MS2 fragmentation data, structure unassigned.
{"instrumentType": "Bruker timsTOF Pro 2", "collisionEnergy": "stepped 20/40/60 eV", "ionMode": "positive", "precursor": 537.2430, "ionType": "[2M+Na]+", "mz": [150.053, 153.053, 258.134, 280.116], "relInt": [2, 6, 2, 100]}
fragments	280.116 C12H19NNaO5+, 153.053 C6H10NaO3+
formula	C12H19NO5
groups	carboxylic acid, amide, morpholine
smiles	O=C(O)CC1COCCN1C(=O)COCC1CC1
